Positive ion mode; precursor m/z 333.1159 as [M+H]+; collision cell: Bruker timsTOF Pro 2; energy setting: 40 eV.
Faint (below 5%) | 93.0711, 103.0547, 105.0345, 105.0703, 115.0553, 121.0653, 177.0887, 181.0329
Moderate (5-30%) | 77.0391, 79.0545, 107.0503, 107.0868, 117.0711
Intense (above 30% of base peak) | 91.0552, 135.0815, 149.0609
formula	C18H20O4S
smiles	CCOc1ccccc1CS(=O)Cc1cccc2c1OCCO2
